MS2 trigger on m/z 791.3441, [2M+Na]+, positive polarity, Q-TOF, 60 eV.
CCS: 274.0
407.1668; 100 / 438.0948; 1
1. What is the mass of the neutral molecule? 384.1773
2. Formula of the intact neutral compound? C18H23F3N4O2
